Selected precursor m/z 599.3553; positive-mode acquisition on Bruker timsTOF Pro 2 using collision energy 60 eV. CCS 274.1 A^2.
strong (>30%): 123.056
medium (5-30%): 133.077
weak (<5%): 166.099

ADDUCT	[2M+H]+
NEUTRAL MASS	299.1746
FORMULA	C16H21N5O
FRAGMENTS	166.099 C8H12N3O+; 133.077 C8H9N2+; 123.056 C6H7N2O+
SMILES	Cc1nn(C)cc1C(=O)N1CCN(Cc2ccncc2)CC1
